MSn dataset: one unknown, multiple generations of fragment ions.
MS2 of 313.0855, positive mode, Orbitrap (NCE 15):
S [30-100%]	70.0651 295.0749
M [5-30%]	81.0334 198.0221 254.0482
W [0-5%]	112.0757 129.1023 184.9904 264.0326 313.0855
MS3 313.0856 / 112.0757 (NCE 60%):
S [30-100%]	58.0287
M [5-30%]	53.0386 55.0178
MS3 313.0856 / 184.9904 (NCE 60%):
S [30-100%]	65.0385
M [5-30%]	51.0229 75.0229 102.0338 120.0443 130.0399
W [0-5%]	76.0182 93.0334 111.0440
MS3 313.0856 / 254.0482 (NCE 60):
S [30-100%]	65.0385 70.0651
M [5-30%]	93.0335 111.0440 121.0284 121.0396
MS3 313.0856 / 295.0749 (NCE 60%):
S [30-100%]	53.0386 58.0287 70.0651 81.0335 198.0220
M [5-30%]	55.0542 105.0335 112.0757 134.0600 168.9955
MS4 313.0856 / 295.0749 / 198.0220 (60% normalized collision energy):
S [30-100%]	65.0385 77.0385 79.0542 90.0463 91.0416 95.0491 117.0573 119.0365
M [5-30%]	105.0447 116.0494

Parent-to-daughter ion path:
C13H17N2O5S+, minus C7H7NO4S gives C6H10NO+
C13H17N2O5S+, minus C6H12N2O gives C7H5O4S+
C13H17N2O5S+, minus C2H5NO gives C11H12NO4S+
C13H17N2O5S+, minus H2O gives C13H15N2O4S+, minus C5H7NO gives C8H8NO3S+
{"adduct": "[M+H]+", "formula": "C13H16N2O5S", "smiles": "CNC(=O)C1CCCN1S(=O)(=O)c1ccccc1C(=O)O"}
